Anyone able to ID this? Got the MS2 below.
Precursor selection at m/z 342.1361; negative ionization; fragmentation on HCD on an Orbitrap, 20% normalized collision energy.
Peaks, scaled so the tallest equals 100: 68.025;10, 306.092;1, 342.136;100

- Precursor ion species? [M-H]-
- Proposed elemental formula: C20H17N5O
- Give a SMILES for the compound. CCc1ccc(-c2cc(C(=O)Nn3cnnc3)c3ccccc3n2)cc1
